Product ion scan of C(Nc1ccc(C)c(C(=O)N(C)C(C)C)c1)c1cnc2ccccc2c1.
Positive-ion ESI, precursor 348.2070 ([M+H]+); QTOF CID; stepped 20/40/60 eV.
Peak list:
Mz 115.055; RelativeIntensity 10 / Mz 142.066; RelativeIntensity 55; assignment C10H8N+ / Mz 232.109; RelativeIntensity 8 / Mz 233.119; RelativeIntensity 8 / Mz 247.123; RelativeIntensity 7; assignment C17H15N2+ / Mz 275.119; RelativeIntensity 100; assignment C18H15N2O+ / Mz 348.208; RelativeIntensity 24; assignment C22H26N3O+
CCS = 181.3
